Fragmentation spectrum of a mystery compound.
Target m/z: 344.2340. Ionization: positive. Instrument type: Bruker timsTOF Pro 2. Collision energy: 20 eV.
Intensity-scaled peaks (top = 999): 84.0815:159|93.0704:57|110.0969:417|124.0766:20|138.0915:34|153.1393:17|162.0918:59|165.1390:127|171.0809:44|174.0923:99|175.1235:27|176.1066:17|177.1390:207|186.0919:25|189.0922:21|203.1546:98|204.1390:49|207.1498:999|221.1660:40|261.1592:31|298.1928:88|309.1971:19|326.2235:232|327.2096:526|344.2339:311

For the [M+H]+ case the neutral comes to 344.2340 - 1.0073 = 343.2267 Da.
10 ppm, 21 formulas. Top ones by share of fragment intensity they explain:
C17H30FN3O3 -1.2 ppm, 79%
C20H29N3O2 +2.2 ppm, 82%
C10H30FN9OS -3.2 ppm, 62%
C15H30ClN7 +4.7 ppm, 71%
C13H26FN9O +6.7 ppm, 71%
Fragment-based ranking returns C20H29N3O2; error = +2.2 ppm, RDBE = 8.
The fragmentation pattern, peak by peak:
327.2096 C20H27N2O2+, loss of ammonia (H3N)
326.2235 C20H28N3O+, loss of water (H2O)
207.1498 C12H19N2O+, loss of C8H11NO
177.1390 C11H17N2+, loss of C9H13NO2
110.0969 C7H12N+, loss of C13H18N2O2
Candidate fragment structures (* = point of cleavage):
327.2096 *C1(C(=O)N2CCC(Nc3cccc(OC)c3)CC2)CC2(CCC2)C1
207.1498 *N1CCC(Nc2cccc(OC)c2)CC1
177.1390 *c1cccc(NC2CCN(*)CC2)c1
110.0969 *C1(N)CC2(CCC2)C1
Assigned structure COc1cccc(NC2CCN(C(=O)C3(N)CC4(CCC4)C3)CC2)c1; molecular formula C20H29N3O2.
